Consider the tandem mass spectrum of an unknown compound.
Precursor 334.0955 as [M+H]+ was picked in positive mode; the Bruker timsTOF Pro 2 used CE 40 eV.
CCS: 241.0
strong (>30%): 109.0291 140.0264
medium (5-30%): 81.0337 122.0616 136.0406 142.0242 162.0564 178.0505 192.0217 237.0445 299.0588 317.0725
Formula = C16H16ClN3O3
Groups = amide; lactam; primary amine; benzene ring; furan; aryl chloride
Smiles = NCc1ccc(C(=O)NC2CCN(c3ccccc3Cl)C2=O)o1
